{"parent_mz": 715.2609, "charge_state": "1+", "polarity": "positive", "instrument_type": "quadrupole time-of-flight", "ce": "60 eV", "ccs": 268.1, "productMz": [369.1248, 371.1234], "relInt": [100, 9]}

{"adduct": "[2M+Na]+", "formula": "C18H22N2O3S"}
